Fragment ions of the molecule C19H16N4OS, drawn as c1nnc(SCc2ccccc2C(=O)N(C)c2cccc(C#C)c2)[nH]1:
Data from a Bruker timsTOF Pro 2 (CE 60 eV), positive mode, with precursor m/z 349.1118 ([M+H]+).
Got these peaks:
pic 77.0390 / 17 <C6H5+>; pic 89.0390 / 10 <C7H5+>; pic 90.0468 / 14 <C7H6+>; pic 91.0549 / 100 <C7H7+>; pic 104.0501 / 10 <C7H6N+>; pic 105.0340 / 10 <C7H5O+>; pic 115.0549 / 12 <C9H7+>; pic 118.0423 / 11; pic 119.0499 / 15 <C8H7O+>; pic 121.0114 / 30 <C7H5S+>; pic 130.0524 / 11; pic 132.0450 / 12 <C8H6NO+>; pic 149.0063 / 72 <C8H5OS+>; pic 159.0559 / 13; pic 178.0782 / 17; pic 185.0592 / 33; pic 189.0703 / 11; pic 204.0815 / 38 <C15H10N+>; pic 232.0760 / 14 <C16H10NO+>; pic 233.0829 / 10
CCS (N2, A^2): 180.9
